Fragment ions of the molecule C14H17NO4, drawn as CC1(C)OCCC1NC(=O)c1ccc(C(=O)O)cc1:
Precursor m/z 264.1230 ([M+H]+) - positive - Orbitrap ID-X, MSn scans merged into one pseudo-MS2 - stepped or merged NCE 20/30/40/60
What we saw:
m/z	I	Ion
65.0385	95	C5H5+
75.0229	10	C6H3+
98.0964	28	C6H12N+
139.0390	13
149.0234	100	C8H5O3+
166.0499	21	C8H8NO3+
246.1127	12	C14H16NO3+
264.1233	37	C14H18NO4+
